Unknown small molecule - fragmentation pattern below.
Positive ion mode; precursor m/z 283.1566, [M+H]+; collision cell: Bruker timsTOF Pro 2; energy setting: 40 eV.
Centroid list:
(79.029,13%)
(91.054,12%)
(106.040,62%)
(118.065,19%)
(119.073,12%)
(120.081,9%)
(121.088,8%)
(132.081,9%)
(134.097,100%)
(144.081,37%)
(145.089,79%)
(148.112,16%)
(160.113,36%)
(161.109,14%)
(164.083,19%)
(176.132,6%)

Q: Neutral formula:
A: C16H18N4O
Q: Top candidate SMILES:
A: CC1CN(C)c2ccccc2CN1C(=O)c1cnccn1
